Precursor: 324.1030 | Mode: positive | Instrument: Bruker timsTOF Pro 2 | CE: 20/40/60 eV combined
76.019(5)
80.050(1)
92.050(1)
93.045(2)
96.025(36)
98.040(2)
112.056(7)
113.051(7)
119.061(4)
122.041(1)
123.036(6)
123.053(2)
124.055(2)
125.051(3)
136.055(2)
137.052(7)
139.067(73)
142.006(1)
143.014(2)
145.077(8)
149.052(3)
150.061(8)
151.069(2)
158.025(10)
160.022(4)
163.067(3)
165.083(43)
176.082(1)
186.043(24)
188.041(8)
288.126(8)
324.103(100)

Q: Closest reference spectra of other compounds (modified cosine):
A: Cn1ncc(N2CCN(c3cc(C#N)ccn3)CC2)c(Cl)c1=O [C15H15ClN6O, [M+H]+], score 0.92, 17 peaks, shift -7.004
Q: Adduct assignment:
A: [M+H]+
Q: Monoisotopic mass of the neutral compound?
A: 323.0949
Q: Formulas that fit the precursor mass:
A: C14H15ClFN5O (+2.5 ppm), C9H20F3N3O2S2 (+2.5 ppm), C12H19FNO6P (+7.2 ppm), C15H18FN3S2 (+9.6 ppm); 62 CHNOPSFCl formulas within 10 ppm
Q: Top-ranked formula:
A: C14H15ClFN5O
Q: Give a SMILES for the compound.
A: Cn1ncc(N2CCN(c3ncccc3F)CC2)c(Cl)c1=O
